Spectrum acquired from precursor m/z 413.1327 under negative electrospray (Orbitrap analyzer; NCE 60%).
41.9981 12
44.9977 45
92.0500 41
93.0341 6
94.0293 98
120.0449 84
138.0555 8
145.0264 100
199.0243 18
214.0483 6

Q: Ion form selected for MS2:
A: [M+HCOO]-
Q: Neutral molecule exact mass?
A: 368.1348
Q: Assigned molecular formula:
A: C18H19F3N2O3
Q: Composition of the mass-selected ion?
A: C19H20F3N2O5-
Q: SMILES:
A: COCCn1cc(C(=O)NC(C)c2cccc(C(F)(F)F)c2)ccc1=O
